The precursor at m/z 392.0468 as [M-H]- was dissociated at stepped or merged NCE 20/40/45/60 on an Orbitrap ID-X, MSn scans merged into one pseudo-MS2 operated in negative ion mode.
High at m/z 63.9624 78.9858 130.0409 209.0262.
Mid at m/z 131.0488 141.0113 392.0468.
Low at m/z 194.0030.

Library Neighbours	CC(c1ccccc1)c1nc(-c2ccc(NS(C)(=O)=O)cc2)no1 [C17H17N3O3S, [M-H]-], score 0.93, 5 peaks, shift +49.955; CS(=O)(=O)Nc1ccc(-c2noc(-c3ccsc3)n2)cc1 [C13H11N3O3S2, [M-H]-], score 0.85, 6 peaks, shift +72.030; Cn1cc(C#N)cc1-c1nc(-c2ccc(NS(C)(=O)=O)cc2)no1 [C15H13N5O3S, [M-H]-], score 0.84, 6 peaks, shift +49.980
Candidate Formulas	C12H16ClF4N3O3S (+1.0 ppm), C18H11N5O4S (+2.3 ppm), C17H16ClN3O4S (-2.4 ppm), C16H19ClF2NO2PS (+2.6 ppm); 95 CHNOPSFCl formulas within 5 ppm
Formula	C17H16ClN3O4S
Smiles	Cc1cc(Cl)ccc1OCc1nc(-c2ccc(NS(C)(=O)=O)cc2)no1
Name	N-(4-{5-[(4-chloro-2-methylphenoxy)methyl]-1,2,4-oxadiazol-3-yl}phenyl)methanesulfonamide
